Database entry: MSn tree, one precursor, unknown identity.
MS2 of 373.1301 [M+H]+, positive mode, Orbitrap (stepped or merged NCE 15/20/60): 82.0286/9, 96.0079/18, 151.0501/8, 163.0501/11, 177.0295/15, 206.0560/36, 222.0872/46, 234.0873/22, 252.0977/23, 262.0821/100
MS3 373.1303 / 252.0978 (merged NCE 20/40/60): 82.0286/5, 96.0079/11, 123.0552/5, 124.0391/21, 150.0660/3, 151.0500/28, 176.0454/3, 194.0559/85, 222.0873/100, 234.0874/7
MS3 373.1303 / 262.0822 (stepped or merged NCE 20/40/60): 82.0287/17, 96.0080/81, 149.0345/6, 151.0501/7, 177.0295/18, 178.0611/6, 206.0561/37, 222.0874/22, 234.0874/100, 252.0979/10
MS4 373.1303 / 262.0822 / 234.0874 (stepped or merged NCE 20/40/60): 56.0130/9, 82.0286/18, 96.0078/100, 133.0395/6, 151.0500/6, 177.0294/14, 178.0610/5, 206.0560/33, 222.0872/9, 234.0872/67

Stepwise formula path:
C18H18FN4O4+, minus C6H6FN gives C12H12N3O4+, minus CO gives C11H12N3O3+
{"formula": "C18H17FN4O4", "smiles": "O=c1c2c(OCC)ccnc2n(C)c(=O)n1CC(=O)Nc1ccccc1F"}
